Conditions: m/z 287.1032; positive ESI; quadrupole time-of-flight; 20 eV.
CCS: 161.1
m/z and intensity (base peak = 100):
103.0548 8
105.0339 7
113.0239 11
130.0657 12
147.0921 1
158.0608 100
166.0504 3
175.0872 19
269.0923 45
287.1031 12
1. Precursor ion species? [M+H]+
2. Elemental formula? C15H14N2O4
3. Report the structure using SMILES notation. O=C(O)C1CC1C(=O)NCc1coc(-c2ccccc2)n1
